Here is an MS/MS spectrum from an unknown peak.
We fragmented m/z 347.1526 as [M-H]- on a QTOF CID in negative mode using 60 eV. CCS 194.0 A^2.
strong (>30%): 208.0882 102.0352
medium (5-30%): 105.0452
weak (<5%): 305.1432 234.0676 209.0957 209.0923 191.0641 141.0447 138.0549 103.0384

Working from [M-H]-: M = 347.1526 + 1.0073 = 348.1599 Da.
Note: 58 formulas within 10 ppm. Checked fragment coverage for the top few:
C18H25N2O3P -1.2 ppm, 100%
C20H20N4O2 +3.6 ppm, 98%
C12H24N6O4S +5.5 ppm, 100%
Fragment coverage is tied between C20H20N4O2 and C18H25N2O3P; the assignment is C20H20N4O2 (+3.6 ppm, RDBE 13).
My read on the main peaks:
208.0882 C13H10N3-, loss of C7H9NO2
141.0447 C9H5N2-, loss of C11H14N2O2
105.0452 C6H5N2-, loss of C14H14N2O2
102.0352 C7H4N-, loss of C13H15N3O2
Rough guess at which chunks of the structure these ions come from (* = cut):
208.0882 *Nc1ccc(-n2ncc3ccccc32)cc1
Confirmed: CC(=O)N1CCCC1C(=O)Nc1ccc(-n2ncc3ccccc32)cc1 (C20H20N4O2).
